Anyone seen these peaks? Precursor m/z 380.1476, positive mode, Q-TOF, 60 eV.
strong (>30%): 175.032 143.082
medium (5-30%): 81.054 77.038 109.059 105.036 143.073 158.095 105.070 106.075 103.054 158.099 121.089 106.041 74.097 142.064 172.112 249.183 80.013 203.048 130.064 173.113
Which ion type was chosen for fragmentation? [M+H]+. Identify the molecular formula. C20H20F3NO3. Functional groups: amide; benzene ring; furan; trifluoromethyl. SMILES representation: C1CC(NC(=O)c2occ3c2CCC3)(c2cccc(C(F)(F)F)c2)CCO1.
